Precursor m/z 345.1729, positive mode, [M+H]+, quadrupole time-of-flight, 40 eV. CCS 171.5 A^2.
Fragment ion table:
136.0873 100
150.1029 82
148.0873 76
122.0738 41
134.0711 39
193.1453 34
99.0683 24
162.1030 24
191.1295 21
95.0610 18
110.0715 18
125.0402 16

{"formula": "C18H21FN4O2", "smiles": "c1cccc(F)c1OCC(=O)N1CCCN(c2ccc(C)nn2)CC1"}
